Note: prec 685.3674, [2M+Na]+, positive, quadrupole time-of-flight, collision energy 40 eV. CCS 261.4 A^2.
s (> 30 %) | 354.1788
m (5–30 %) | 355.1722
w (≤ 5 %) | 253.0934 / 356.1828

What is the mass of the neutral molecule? 331.1896. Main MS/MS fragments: 354.1788 C18H25N3NaO3+. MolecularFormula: C18H25N3O3. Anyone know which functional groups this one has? amide; alcohol; urea; benzene ring; piperidine. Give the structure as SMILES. O=C(Nc1cccc(C(=O)N2CCCCC2)c1)N1CCCC(O)C1.
